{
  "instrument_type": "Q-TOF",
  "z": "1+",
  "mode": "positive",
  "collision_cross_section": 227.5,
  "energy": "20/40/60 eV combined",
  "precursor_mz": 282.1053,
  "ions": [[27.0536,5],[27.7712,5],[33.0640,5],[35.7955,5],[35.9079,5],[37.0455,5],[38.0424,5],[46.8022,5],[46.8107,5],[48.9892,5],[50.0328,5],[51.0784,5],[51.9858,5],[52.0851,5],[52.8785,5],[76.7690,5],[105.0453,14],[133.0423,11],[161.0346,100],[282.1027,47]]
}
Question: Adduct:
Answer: [M+H]+
Question: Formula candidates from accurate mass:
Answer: C13H13F2N3O2 (+1.6 ppm), C16H15N3S (-2.3 ppm), C8H14ClF2N7 (+4.6 ppm), C10H20ClN3O2S (+5.5 ppm), C7H15F4N3O4 (-6.6 ppm); 22 CHNOPSFCl formulas within 10 ppm
Question: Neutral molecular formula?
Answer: C13H13F2N3O2
Question: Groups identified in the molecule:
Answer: amide, benzene ring, imidazole
Question: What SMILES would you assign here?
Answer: O=C(c1ccc2[nH]c(=O)[nH]c2c1)N(CC(F)F)C1CC1
